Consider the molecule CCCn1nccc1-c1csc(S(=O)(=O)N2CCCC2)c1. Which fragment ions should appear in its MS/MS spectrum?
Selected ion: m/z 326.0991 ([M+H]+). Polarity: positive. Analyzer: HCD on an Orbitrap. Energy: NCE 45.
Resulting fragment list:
peak  m/z  norm. int.  ion
1  41.0386  10  C3H5+
2  43.0542  18  C3H7+
3  68.0493  13  C4H6N+
4  70.0650  95  C4H8N+
5  134.0268  100  C4H8NO2S+
6  149.0165  15  C7H5N2S+
7  150.0245  34  C7H6N2S+
8  151.0322  47  C7H7N2S+
9  163.0323  82  C8H7N2S+
10  164.0401  40  C8H8N2S+
11  165.0116  16
12  191.0635  38  C10H11N2S+
13  192.0713  69  C10H12N2S+
14  193.0791  31  C10H13N2S+
15  207.0586  10
16  212.9786  20  C7H5N2O2S2+
17  220.0902  75
18  262.1370  79
19  284.0522  28  C11H14N3O2S2+
20  326.0986  35  C14H20N3O2S2+
